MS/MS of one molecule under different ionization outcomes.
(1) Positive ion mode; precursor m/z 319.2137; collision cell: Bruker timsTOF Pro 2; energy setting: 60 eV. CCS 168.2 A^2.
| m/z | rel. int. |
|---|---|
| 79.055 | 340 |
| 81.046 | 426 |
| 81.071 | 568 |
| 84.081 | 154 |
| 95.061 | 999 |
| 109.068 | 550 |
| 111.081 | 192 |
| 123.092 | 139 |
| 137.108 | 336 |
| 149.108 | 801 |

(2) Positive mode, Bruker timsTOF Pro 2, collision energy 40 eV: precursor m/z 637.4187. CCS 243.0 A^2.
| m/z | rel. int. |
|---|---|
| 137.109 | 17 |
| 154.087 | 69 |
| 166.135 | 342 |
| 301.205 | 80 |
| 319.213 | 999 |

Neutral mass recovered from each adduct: 318.2064 from 319.2137 as [M+H]+, 318.2057 from 637.4187 as [2M+H]+.
Formula	C17H26N4O2
Fragments	from the [2M+H]+ precursor, 319.213 C17H27N4O2+; 301.205 C17H25N4O+; 166.135 C9H16N3+; 154.087 C8H12NO2+
Smiles	[nH]1ncc2c1CC(C)(C)CN(C(=O)CCC1(C)CCC(=O)N1)C2
